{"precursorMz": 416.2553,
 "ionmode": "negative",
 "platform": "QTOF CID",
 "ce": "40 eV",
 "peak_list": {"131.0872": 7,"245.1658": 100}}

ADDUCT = [M+HCOO]-
NEUTRAL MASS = 371.2573
FORMULA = C22H33N3O2
GROUPS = amide, urea, benzene ring
SMILES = O=C(CCCNC(=O)NC1CCCCC1)NCC1(c2ccccc2)CCC1
